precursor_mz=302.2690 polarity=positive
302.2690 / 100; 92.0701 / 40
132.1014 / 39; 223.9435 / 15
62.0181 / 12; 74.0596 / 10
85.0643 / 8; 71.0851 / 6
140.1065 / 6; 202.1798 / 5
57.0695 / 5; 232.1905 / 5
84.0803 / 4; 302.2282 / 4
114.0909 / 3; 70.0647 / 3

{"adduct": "[M+H]+", "formula": "C17H35NO3", "fragments": "232.1905 C12H26NO3+; 202.1798 C11H24NO2+; 140.1065 C8H14NO+; 132.1014 C6H14NO2+; 85.0643 C5H9O+; 74.0596 C3H8NO+; 71.0851 C5H11+; 57.0695 C4H9+", "diagnostic_ions": "84.0803 = tetrahydropyridinium (piperidine type); 57.0695 = butyl cation", "smiles": "CC1(C)CC(O)CC(C)(C)N1CC(O)COC(C)(C)CC", "instrument": "Orbitrap ID-X", "collision_energy": "stepped or merged NCE 20/45/60"}
